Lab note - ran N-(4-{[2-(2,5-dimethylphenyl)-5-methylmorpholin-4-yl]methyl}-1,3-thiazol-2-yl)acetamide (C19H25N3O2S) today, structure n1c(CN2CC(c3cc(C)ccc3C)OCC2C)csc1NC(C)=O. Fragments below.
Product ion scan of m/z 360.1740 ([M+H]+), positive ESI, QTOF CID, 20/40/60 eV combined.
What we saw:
strong (>30%): 113.017 155.028 360.175
medium (5-30%): 70.996 174.128 205.147 206.154 212.086 231.096 243.096 273.106 285.107
